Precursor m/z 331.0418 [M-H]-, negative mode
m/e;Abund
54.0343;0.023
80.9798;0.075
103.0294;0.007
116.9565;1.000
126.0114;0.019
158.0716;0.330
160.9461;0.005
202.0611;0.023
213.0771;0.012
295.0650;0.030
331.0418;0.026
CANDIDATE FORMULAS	C11H12N2O10 (-0.4 ppm), C11H18ClFO6S (-1.8 ppm), C15H13ClN4OS (-2.4 ppm), C9H12ClF3N4O4 (-2.5 ppm); 51 CHNOPSFCl formulas within 5 ppm
FORMULA	C15H13ClN4OS
PRECURSOR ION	C15H12ClN4OS-
SMILES	Cn1nc(-c2ccncc2)cc1CNC(=O)c1ccc(Cl)s1
INSTRUMENT	Orbitrap ID-X
COLLISION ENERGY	NCE 30%
